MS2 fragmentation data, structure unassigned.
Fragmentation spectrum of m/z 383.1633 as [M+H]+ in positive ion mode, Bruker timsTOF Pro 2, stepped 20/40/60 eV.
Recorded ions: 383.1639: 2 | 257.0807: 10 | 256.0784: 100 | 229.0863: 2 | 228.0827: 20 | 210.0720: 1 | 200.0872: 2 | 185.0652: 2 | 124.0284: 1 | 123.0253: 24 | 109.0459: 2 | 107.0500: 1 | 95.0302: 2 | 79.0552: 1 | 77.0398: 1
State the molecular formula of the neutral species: C19H19FN6O2
In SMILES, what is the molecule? Cc1ccc(C(=O)NC(C)c2nnnn2C)cc1NC(=O)c1ccccc1F
